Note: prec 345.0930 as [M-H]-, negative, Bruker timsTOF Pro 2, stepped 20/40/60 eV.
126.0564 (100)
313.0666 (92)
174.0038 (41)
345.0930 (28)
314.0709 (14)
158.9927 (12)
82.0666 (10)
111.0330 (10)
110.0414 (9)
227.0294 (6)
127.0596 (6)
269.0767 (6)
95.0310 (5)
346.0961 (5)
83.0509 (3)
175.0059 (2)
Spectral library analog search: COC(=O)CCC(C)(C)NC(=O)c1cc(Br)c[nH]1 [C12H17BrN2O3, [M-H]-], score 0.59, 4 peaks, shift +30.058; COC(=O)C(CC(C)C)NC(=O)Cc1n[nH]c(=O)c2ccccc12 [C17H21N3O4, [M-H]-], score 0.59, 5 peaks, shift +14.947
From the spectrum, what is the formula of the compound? C14H19FN2O5S
Major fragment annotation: 313.0666 C13H14FN2O4S-, 174.0038 C6H5FNO2S-, 126.0564 C6H8NO2-
What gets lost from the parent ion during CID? CH4O (methanol) to 313.0666
Anyone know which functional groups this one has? ester, amide, methoxy, sulfonamide, benzene ring, aryl fluoride
Annotated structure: C(C)(C)(NC(=O)CCNS(=O)(=O)c1ccc(F)cc1)C(=O)OC
